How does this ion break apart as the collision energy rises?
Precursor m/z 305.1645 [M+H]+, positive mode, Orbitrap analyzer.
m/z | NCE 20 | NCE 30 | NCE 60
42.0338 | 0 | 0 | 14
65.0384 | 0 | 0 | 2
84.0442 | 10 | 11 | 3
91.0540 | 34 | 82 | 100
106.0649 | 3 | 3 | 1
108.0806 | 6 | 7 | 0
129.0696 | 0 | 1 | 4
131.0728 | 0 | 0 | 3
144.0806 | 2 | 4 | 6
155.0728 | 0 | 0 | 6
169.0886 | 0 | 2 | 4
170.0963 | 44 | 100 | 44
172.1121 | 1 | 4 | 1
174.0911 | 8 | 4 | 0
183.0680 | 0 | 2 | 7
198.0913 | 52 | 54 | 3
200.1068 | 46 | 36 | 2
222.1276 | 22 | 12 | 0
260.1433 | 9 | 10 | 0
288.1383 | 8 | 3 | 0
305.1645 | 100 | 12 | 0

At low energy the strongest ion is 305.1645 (C20H21N2O+), but at high energy 91.0540 (C7H7+) outgrows it.
formula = C20H20N2O
smiles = c1ccc2c(c1)c(C1CCC(=O)N1Cc1ccccc1)cn2C
name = 1-benzyl-5-(1-methylindol-3-yl)pyrrolidin-2-one
